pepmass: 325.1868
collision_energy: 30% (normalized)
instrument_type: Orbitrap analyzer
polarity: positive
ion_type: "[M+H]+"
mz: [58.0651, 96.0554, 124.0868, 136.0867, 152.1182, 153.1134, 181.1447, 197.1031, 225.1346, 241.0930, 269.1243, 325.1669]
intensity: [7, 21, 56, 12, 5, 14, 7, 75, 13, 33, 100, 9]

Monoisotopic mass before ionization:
324.1798
Possible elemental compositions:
C13H26F2N4OS (0.0 ppm), C15H24N4O4 (-0.7 ppm), C17H31Cl2F (+2.6 ppm), C14H28O8 (+3.4 ppm); 13 CHNOPSFCl formulas within 5 ppm
Based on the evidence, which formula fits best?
C15H24N4O4
Assign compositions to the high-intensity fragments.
269.1243 C11H17N4O4+, 241.0930 C9H13N4O4+, 225.1346 C10H17N4O2+, 197.1031 C8H13N4O2+, 153.1134 C7H13N4+, 136.0867 C7H10N3+, 124.0868 C6H10N3+, 96.0554 C4H6N3+
Assign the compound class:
Organoheterocyclic compounds > Pyrrolopyrazoles
What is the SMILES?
CCOC(=O)n1nc(N)c2c1C(C)(C)N(C(=O)OC(C)(C)C)C2
